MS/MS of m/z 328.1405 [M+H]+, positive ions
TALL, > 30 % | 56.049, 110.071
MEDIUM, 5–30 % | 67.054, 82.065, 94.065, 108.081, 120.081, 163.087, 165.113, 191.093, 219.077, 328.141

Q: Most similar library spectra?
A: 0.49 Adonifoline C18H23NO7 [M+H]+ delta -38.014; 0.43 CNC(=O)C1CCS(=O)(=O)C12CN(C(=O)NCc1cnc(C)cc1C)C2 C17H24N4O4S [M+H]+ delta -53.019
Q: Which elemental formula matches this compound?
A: C16H17N5O3
Q: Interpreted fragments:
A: 163.087 C9H11N2O+, 110.071 C5H8N3+, 56.049 C3H6N+
Q: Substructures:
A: urea, benzene ring
Q: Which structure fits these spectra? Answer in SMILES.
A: O=C(Nc1ccc2c(c1)OCO2)N1CC(n2cc(C3CC3)nn2)C1
Q: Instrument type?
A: Orbitrap ID-X
Q: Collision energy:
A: NCE 20
